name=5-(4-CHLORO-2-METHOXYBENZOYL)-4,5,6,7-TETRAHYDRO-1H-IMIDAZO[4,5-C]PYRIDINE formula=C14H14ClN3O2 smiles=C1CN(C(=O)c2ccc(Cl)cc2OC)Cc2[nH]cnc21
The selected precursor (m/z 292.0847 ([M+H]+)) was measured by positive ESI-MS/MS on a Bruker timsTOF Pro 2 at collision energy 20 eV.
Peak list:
strong (>30%): 169.006 [C8H6ClO2+]
medium (5-30%): 107.061 [C6H7N2+] 186.032 [C8H9ClNO2+] 292.085 [C14H15ClN3O2+]
weak (<5%): 95.061 [C5H7N2+]
